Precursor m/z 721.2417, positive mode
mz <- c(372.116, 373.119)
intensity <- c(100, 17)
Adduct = [2M+Na]+
Formula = C17H20FN3O2S
Precursor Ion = C34H40F2N6NaO4S2+
Instrument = Bruker timsTOF Pro 2
Collision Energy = 20 eV
Ccs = 254.7
